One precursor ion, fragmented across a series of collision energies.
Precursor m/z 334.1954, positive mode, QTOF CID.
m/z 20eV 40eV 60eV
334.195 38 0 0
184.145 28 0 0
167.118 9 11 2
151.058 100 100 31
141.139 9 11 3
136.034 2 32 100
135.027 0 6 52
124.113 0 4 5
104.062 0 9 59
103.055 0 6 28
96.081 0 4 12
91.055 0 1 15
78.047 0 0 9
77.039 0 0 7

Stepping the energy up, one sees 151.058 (C9H11S+) lose its lead to 136.034 (C8H8S+).
ADDUCT	[M+H]+
FRAGMENTS	184.145 C9H18N3O+, 167.118 C9H15N2O+, 151.058 C9H11S+, 141.139 C8H17N2+, 136.034 C8H8S+, 135.027 C8H7S+, 104.062 C8H8+, 103.055 C8H7+
FORMULA	C18H27N3OS
SMILES	CSc1ccc(C(C)NC(=O)N2CCC3CCN(C)CC32)cc1
NAME	6-methyl-N-[(1R)-1-[4-(methylsulfanyl)phenyl]ethyl]-octahydro-1H-pyrrolo[2,3-c]pyridine-1-carboxamide
